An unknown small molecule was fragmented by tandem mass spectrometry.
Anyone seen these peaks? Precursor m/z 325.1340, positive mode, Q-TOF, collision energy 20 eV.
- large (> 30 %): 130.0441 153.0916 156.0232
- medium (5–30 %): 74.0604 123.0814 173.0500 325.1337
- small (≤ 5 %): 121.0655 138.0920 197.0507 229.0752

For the [M+H]+ case the neutral comes to 325.1340 - 1.0073 = 324.1267 Da.
The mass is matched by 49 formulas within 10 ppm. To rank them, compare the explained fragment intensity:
C11H21FN4O4S -0.1 ppm, 100%
C12H25N2O4PS -1.7 ppm, 100%
C14H20N4O3S +3.4 ppm, 100%
C12H17FN8S -4.2 ppm, 100%
C9H21ClN8OS +6.1 ppm, 100%
Candidates C14H20N4O3S and C12H17FN8S explain the spectrum equally; C14H20N4O3S is correct (+3.4 ppm, RDBE 7).
Candidate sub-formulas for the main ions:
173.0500 C5H9N4OS+, loss of C9H12O2
156.0232 C5H6N3OS+, loss of C9H15NO2
153.0916 C9H13O2+, loss of C5H8N4OS
138.0920 C8H12NO+, loss of C6H9N3O2S
130.0441 C4H8N3S+, loss of C10H13NO3
123.0814 C8H11O+, loss of C6H10N4O2S
74.0604 C3H8NO+, loss of C11H13N3O2S
The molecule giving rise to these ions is CCc1ccc(C(COC)NC(=O)Nc2nnc(CC)s2)o1 (C14H20N4O3S).
